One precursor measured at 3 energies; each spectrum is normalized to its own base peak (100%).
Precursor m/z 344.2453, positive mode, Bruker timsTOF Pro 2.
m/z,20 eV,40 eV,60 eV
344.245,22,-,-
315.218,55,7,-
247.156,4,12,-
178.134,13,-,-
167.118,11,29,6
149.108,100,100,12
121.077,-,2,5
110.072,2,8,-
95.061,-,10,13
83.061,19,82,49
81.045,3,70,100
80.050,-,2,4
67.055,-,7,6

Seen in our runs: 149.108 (C9H13N2+) tops the low-energy scan, 81.045 (C4H5N2+) tops the high-energy scan.
Anyone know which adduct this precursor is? [M+H]+. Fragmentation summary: 315.218 C18H27N4O+, 178.134 C10H16N3+, 167.118 C9H15N2O+, 149.108 C9H13N2+, 95.061 C5H7N2+, 83.061 C4H7N2+, 81.045 C4H5N2+. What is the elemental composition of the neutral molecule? C19H29N5O. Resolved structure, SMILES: n1ccc(C2OCCCC2CNCc2ccnn2C2CCCC2)n1C.
